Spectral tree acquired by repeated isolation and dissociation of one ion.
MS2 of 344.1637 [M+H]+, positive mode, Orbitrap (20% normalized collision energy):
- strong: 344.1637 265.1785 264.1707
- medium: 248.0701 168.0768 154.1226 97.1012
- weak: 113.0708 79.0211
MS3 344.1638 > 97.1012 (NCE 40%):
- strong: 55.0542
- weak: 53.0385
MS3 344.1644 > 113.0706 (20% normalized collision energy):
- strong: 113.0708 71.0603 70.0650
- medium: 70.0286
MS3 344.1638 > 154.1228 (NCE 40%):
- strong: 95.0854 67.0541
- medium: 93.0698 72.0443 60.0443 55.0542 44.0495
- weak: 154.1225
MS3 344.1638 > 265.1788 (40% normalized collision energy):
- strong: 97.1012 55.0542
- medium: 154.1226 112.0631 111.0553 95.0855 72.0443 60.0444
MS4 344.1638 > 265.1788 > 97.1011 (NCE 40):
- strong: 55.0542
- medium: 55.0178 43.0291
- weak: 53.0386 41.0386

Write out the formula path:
C15H26N3O4S+ -(C8H13N3O4S)-> C7H13+
C15H26N3O4S+ -(C10H17NO3S)-> C5H9N2O+
C15H26N3O4S+ -(C6H10N2O3S)-> C9H16NO+
C15H26N3O4S+ -(CH3O2S)-> C14H23N3O2+ -(C7H10N3O2)-> C7H13+
FORMULA: C15H25N3O4S
SMILES: CN(CC1CCCCC1)C(=O)c1nnc(C(C)(C)S(C)(=O)=O)o1
